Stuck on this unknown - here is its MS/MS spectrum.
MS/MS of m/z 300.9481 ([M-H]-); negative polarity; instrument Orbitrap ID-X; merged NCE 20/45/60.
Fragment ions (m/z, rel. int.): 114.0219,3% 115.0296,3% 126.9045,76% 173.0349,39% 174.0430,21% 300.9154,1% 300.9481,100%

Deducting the [M-H]- adduct from the precursor gives 300.9481 + 1.0073 = 301.9554 Da.
Elemental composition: C9H7IN2O2, +0.5 ppm, RDBE 7.
With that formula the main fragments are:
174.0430 C9H6N2O2-, loss of an iodine radical (I)
173.0349 C9H5N2O2-, loss of hydrogen iodide (HI)
126.9045 I-, loss of C9H6N2O2; iodide
115.0296 C7H3N2-, loss of C2H3IO2
The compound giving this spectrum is methyl 3-iodo-1H-indazole-5-carboxylate, C9H7IN2O2, SMILES COC(=O)c1ccc2n[nH]c(I)c2c1.
